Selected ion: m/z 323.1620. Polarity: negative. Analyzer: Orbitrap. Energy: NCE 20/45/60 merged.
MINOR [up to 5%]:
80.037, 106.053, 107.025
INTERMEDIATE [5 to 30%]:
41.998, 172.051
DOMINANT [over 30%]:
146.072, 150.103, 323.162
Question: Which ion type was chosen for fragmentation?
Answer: [M-H]-
Question: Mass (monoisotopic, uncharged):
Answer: 324.1699
Question: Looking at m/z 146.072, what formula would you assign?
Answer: C8H8N3-
Question: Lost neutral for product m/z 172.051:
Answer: C8H13N3
Question: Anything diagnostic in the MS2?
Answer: 41.998 = cyanate
Question: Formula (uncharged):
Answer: C17H20N6O
Question: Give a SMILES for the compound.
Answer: Cc1cc(NC(=O)N2CCCC(c3cn[nH]c3)C2)cn2ccnc12
